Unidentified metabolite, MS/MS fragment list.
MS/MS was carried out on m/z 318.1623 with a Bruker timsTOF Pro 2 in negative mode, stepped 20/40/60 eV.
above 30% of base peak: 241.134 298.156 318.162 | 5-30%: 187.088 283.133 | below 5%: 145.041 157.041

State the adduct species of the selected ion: [M-H]-. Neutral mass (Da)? 319.1696. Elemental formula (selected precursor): C17H21FN3O2-. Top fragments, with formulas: 298.156 C17H20N3O2-; 283.133 C16H17N3O2-; 241.134 C15H17N2O-; 187.088 C11H11N2O-; 157.041 C9H5N2O-. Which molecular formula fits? C17H22FN3O2. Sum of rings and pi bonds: 8. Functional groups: amide; lactam; aniline nitrogen; benzene ring; pyrrolidine; aryl fluoride. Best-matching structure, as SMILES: CN1C(=O)CCCC1C(=O)Nc1c(F)cccc1N1CCCC1. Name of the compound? N-[2-fluoro-6-(pyrrolidin-1-yl)phenyl]-1-methyl-6-oxopiperidine-2-carboxamide.
